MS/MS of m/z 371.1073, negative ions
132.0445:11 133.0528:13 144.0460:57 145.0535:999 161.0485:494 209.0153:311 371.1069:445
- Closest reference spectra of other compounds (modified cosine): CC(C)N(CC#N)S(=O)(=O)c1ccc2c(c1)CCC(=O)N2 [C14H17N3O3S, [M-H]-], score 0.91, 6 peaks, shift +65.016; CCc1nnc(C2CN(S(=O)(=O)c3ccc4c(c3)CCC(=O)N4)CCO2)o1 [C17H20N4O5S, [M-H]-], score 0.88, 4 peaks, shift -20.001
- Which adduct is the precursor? [M-H]-
- Predicted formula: C19H20N2O4S
- Give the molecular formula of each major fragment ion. 145.0535 C9H7NO-, 144.0460 C9H6NO-
- Groups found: lactam, methoxy, aniline nitrogen, sulfonamide, benzene ring
- Deduced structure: c12ccc(S(=O)(=O)N3CCCc4cc(OC)ccc43)cc1CCC(=O)N2
- Which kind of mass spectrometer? Bruker timsTOF Pro 2
- Which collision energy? 20/40/60 eV combined
- Collision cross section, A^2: 187.6
